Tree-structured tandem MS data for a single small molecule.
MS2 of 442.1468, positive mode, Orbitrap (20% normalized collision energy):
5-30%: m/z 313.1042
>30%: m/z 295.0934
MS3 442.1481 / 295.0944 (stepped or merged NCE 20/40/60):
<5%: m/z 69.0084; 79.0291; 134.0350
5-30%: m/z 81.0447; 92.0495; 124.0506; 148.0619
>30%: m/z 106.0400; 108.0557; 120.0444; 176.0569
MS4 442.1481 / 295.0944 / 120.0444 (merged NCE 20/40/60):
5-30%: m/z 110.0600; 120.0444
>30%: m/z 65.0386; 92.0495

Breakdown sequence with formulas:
C19H20N7O6+, minus C5H9NO4 gives C14H11N6O2+, minus C7H5N5O gives C7H6NO+
1. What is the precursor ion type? [M+H]+
2. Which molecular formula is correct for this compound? C19H19N7O6
3. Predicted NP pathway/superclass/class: Alkaloids > Pseudoalkaloids
4. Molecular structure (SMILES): Nc1nc(=O)c2nc(CNc3ccc(C(=O)NC(CCC(=O)O)C(=O)O)cc3)cnc2[nH]1
5. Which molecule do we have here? 2-((4-((2-Amino-4-Oxo-1H-Pteridin-6-Yl)Methylamino)Benzoyl)Amino)Pentanedioic Acid
6. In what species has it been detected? Arabidopsis thaliana, Angelica sinensis, Phaseolus vulgaris, Homo sapiens and 1 more
